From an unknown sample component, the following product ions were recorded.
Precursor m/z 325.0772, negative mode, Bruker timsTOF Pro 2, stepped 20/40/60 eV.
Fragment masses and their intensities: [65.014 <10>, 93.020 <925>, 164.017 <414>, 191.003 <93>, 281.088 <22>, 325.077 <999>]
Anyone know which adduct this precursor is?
[M-H]-
Neutral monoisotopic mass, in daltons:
326.0837
Formula, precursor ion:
C16H13N4O2S-
For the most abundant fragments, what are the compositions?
191.003 C7H3N4OS-; 164.017 C8H6NOS-
Ion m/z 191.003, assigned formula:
C7H3N4OS-
Which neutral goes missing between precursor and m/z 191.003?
C9H10O
Identify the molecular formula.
C16H14N4O2S
How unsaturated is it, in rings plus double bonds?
12
Functional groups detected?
ester, benzene ring, thiazole
What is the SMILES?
O=C(Cc1csc(-c2nnc[nH]2)n1)OCC=Cc1ccccc1
